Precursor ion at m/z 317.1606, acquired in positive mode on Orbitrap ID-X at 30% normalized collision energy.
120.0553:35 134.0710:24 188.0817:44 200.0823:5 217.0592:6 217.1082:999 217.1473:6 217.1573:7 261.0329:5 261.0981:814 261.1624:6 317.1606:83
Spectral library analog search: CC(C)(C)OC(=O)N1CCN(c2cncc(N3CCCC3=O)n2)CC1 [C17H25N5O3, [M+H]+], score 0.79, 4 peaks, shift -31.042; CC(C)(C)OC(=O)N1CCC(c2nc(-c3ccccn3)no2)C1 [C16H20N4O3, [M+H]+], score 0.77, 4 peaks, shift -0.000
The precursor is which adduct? [M+H]+
What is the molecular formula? C16H20N4O3
Peak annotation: 261.0981 C12H13N4O3+; 217.1082 C11H13N4O+; 188.0817 C10H10N3O+; 120.0553 C6H6N3+
RDBE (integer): 9
Which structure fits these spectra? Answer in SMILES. C(C)(C)(C)OC(=O)N1CC(Cc2nc(-c3ccncc3)no2)C1
